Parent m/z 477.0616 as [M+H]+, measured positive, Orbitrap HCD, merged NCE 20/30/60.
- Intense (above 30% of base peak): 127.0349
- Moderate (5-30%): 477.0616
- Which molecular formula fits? C22H19BrF2N2O3
- What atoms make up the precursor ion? C22H20BrF2N2O3+
- Formula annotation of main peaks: 127.0349 C7H5F2+
- Name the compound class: Benzoic acids and derivatives
- What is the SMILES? CNC(=O)c1ccc(C)c(-n2c(C)cc(OCc3ccc(F)cc3F)c(Br)c2=O)c1
